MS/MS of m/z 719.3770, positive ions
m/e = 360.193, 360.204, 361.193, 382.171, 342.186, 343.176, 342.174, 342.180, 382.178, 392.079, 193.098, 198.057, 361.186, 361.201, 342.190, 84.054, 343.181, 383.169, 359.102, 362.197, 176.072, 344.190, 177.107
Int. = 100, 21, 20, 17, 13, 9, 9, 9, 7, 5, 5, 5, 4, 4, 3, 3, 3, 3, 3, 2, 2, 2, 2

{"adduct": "[2M+H]+", "formula": "C19H25N3O4", "fragments": "360.193 C19H26N3O4+, 342.180 C19H24N3O3+, 198.057 C12H8NO2+, 193.098 C10H13N2O2+", "rdbe": "9", "groups": "amide; lactam; pyridine", "smiles": "O=C1CCC(NC(=O)c2cc3c([nH]c2=O)CCCC3)C(C2CCCO2)N1", "instrument": "Bruker timsTOF Pro 2", "collision_energy": "40 eV", "ccs": "264.2"}
